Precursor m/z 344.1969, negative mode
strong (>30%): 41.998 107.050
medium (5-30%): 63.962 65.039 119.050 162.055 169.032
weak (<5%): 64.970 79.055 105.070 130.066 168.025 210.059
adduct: [M-H]-
candidate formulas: C13H28N7O2P (-0.1 ppm), C19H30ClF2N (+2.0 ppm), C19H27N3O3 (-3.1 ppm), C11H29ClFN7O2 (-3.9 ppm), C17H26F3N3O (+4.0 ppm); 14 CHNOPSFCl formulas within 5 ppm
formula: C19H27N3O3
precursor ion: C19H26N3O3-
fragments: 162.055 C9H8NO2-, 107.050 C7H7O-, 41.998 CNO-
diagnostic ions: 41.998 = cyanate
groups: amide, phenol, urea, benzene ring, piperidine, pyrrolidine
smiles: O=C(NCCc1cccc(O)c1)N1CCC(C(=O)N2CCCC2)CC1
instrument: Orbitrap ID-X
collision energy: NCE 60%
